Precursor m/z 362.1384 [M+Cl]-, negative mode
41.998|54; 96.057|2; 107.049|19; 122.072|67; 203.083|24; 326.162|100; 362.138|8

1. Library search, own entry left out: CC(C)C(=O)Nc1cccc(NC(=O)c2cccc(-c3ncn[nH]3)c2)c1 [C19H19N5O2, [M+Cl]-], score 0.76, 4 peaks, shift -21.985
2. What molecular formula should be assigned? C17H21N5O2
3. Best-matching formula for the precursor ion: C17H21ClN5O2-
4. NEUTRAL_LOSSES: ClH (hydrogen chloride) to 326.162
5. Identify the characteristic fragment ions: 41.998 = cyanate
6. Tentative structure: CCc1nc(C(C)NC(=O)c2ccc3c(c2)CCN3C(C)=O)n[nH]1
7. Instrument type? Orbitrap ID-X, MSn scans merged into one pseudo-MS2
8. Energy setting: stepped or merged NCE 15/20/40/60
